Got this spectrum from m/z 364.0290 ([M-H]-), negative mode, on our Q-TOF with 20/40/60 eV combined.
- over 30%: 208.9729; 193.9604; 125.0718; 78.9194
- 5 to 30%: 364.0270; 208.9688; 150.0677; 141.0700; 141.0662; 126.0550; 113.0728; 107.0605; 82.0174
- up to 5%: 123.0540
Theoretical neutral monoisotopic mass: 365.0375. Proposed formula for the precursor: C15H15BrN3O3-. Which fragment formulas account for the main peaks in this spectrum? 150.0677 C7H8N3O-; 126.0550 C6H8NO2-; 82.0174 C3H2N2O-; 78.9194 Br-. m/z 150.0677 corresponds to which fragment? C7H8N3O-. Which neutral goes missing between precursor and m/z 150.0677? C8H7BrO2. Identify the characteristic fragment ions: 78.9194 = bromide. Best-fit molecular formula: C15H16BrN3O3. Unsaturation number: 9. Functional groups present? carboxylic acid; tertiary amine; benzene ring; pyrrolidine; aryl bromide. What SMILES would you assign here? o1nc(Cc2cccc(Br)c2)nc1CN1CCCC1C(=O)O.
